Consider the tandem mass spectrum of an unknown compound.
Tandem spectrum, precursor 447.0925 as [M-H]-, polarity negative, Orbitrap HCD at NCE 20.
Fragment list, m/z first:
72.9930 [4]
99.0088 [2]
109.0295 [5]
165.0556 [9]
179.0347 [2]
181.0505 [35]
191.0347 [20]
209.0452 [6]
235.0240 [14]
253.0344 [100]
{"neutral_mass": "448.1006", "precursor_ion": "C21H19O11-", "fragments": "253.0344 C11H9O7-, 235.0240 C11H7O6-, 209.0452 C10H9O5-, 191.0347 C10H7O4-, 181.0505 C9H9O4-, 165.0556 C9H9O3-, 109.0295 C6H5O2-, 72.9930 C2HO3-", "diagnostic_ions": "179.0347 = caffeate", "formula": "C21H20O11", "rdbe": "12", "class": "Cinnamic acids and derivatives / Hydroxycinnamic acids and derivatives", "np_class": "Shikimates and Phenylpropanoids; Phenylpropanoids (C6-C3); Cinnamic acids and derivatives", "groups": "carboxylic acid, ester, phenol, alcohol, methoxy, benzene ring", "name": "Cimicifugic acid B", "smiles": "COc1ccc(C=CC(=O)OC(C(=O)O)C(O)(Cc2ccc(O)c(O)c2)C(=O)O)cc1O", "main_genus": "Actaea"}
